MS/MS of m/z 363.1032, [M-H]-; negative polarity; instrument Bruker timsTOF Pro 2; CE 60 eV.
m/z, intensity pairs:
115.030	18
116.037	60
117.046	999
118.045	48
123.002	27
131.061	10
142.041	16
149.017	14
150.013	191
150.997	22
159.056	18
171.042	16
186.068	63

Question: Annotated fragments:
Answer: 186.068 C10H8N3O-; 150.013 C6H4N3S-; 117.046 C7H5N2-; 116.037 C7H4N2-
Question: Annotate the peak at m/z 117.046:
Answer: C7H5N2-
Question: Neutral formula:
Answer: C18H16N6OS
Question: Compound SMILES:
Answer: O=C(c1ccc2cc[nH]c2n1)N1CCN(c2ncnc3ccsc23)CC1
